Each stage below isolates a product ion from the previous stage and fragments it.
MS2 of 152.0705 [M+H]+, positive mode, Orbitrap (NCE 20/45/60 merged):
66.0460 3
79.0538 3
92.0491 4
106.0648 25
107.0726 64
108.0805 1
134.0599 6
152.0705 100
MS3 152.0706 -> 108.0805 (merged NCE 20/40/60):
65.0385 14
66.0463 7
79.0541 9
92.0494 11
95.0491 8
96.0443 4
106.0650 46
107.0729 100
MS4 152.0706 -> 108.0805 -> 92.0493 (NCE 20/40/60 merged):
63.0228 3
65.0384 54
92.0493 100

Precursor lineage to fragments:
C8H10NO2+ -(CO2)-> C7H10N+ -(CH4)-> C6H6N+
formula	C8H9NO2
smiles	Cc1ncccc1CC(=O)O
name	2-(2-methylpyridin-3-yl)acetic acid
